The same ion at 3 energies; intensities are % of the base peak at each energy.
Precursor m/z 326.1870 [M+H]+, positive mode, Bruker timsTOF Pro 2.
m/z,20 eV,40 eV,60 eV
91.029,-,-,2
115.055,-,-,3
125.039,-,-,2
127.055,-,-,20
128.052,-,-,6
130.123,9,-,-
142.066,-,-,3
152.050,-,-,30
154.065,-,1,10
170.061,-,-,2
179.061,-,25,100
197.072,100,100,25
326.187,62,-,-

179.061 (C12H7N2+) becomes the base peak at high energy, while 197.072 (C12H9N2O+) holds that role at low energy.
Major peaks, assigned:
197.072 C12H9N2O+, 179.061 C12H7N2+, 154.065 C11H8N+, 152.050 C11H6N+
Which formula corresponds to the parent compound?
C19H23N3O2
Enter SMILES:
CC1CN(C(=O)Nc2cccnc2-c2ccccc2)CC(C)(C)O1
Known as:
2,2,6-trimethyl-N-(2-phenylpyridin-3-yl)morpholine-4-carboxamide
